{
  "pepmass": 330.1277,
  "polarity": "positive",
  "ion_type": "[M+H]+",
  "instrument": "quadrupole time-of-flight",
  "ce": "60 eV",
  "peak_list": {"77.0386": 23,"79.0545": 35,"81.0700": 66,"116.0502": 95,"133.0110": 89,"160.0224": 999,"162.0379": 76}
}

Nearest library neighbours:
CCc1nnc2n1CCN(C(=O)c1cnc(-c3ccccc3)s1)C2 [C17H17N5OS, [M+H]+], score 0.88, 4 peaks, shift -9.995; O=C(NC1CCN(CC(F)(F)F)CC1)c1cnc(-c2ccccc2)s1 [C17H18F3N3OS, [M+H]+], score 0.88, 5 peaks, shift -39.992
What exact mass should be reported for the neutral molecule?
329.1198
Formula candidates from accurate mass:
C25H15N (-0.1 ppm), C17H19N3O2S (+1.9 ppm), C15H24NO3PS (-3.1 ppm), C19H17F2NO2 (-7.0 ppm), C14H15N7O3 (-9.8 ppm); 54 CHNOPSFCl formulas within 10 ppm
Molecular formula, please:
C17H19N3O2S
Fragment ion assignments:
162.0379 C9H8NS+; 160.0224 C9H6NS+; 81.0700 C6H9+
What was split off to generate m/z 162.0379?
C8H12N2O2
Identify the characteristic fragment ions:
77.0386 = phenyl
Functional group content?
amide, benzene ring, piperidine, thiazole
Structure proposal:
CC1CCC(C(N)=O)CN1C(=O)c1cnc(-c2ccccc2)s1
